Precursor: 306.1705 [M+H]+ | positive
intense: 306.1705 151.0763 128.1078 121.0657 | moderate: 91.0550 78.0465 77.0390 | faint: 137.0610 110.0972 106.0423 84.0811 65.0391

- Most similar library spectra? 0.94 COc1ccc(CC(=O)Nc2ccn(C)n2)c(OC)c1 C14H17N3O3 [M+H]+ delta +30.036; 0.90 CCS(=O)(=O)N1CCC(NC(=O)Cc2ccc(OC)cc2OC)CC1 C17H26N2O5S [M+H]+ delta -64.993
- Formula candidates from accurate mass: C10H23N7O2S (-0.6 ppm), C17H23NO4 (+1.7 ppm), C14H24FNO5 (-2.1 ppm); 18 CHNOPSFCl formulas within 10 ppm
- Write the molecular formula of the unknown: C17H23NO4
- Neutral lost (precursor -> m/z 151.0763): C8H13NO2
- Which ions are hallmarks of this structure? 121.0657 = methoxybenzyl, 91.0550 = benzyl/tropylium, 77.0390 = phenyl
- Annotated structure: COc1ccc(CC(=O)N2CCOC3CCCC32)c(OC)c1
- Known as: 2-(2,4-dimethoxyphenyl)-1-{octahydrocyclopenta[b][1,4]oxazin-4-yl}ethan-1-one
- Which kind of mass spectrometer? Bruker timsTOF Pro 2
- Collision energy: 20/40/60 eV combined
- Collision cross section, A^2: 171.8
